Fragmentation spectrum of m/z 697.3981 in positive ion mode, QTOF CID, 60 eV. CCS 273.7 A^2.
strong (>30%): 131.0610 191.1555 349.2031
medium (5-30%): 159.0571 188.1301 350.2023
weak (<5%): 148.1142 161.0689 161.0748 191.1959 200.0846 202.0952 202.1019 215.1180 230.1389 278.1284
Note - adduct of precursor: [2M+H]+
Neutral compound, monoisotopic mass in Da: 348.1950
Which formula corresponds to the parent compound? C21H24N4O
Write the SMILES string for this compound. CCC1CN(c2ccccc2)CCN1C(=O)Cc1c[nH]c2ncccc12
